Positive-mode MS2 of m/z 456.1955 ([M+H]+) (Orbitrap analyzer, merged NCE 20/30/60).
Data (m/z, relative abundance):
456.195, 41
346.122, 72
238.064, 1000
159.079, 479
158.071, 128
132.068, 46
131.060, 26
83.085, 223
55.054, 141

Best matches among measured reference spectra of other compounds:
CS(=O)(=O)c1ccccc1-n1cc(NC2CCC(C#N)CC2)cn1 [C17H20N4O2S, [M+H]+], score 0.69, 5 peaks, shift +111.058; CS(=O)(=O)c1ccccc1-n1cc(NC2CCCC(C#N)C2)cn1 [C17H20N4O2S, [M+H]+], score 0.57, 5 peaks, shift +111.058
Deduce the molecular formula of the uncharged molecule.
C24H29N3O4S
Which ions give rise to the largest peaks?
346.122 C17H20N3O3S+; 238.064 C10H12N3O2S+; 132.068 C8H8N2+; 83.085 C6H11+; 55.054 C4H7+
Degrees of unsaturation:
12
Can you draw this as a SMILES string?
COc1ccc(C2CC(c3cccc(NS(C)(=O)=O)c3)=NN2C(=O)C2CCCCC2)cc1
